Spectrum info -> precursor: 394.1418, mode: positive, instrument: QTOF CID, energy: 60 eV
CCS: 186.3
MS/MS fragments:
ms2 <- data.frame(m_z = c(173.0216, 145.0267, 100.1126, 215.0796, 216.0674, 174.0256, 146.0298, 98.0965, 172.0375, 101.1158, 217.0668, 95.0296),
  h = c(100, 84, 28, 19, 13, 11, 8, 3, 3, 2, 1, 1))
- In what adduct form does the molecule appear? [M+H]+
- What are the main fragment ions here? 173.0216 C8H4F3O+, 145.0267 C7H4F3+, 100.1126 C6H14N+
- what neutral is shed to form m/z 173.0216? C8H19N3O2S
- Formula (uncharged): C16H22F3N3O3S
- Structure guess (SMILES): CC1CCN(S(=O)(=O)NCCNC(=O)c2ccc(C(F)(F)F)cc2)CC1
